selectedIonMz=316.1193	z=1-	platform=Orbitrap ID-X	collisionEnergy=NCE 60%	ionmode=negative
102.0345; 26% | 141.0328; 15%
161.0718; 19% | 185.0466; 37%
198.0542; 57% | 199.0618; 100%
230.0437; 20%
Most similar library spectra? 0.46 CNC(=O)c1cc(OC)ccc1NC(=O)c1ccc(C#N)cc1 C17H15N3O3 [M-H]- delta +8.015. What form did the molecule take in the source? [M-H]-. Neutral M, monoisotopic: 317.1277. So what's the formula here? C18H15N5O. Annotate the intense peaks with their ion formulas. 199.0618 C10H7N4O-; 198.0542 C10H6N4O-; 185.0466 C9H5N4O-; 141.0328 C8H3N3-; 102.0345 C7H4N-. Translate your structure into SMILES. O=C1NNc2nc(CN3Cc4ccccc4C3)nc3cccc1c23.
